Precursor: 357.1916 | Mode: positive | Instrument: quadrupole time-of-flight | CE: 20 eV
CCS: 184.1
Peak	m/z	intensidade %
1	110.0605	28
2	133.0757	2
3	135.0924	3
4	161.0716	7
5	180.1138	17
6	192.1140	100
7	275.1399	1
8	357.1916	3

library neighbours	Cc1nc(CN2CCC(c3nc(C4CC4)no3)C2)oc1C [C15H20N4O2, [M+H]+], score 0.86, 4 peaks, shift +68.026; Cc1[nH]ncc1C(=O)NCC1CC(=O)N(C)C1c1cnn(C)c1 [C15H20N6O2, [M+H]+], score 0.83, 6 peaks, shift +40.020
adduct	[M+H]+
neutral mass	356.1848
formula	C19H24N4O3
groups	amide; lactam; benzene ring; pyrazole
smiles	Cc1ccc(OCC(=O)NCC2CC(=O)N(C)C2c2cnn(C)c2)cc1
